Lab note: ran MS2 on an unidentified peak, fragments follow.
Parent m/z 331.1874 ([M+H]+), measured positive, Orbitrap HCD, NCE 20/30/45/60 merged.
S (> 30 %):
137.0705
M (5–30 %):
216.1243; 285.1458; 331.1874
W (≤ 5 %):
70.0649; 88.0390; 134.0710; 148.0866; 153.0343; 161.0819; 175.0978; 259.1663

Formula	C16H22N6O2
Smiles	CC(=O)Nc1cnn(C2CCN(C(=O)c3c(C)nn(C)c3C)C2)c1
Name	N-{1-[1-(1,3,5-trimethyl-1H-pyrazole-4-carbonyl)pyrrolidin-3-yl]-1H-pyrazol-4-yl}acetamide
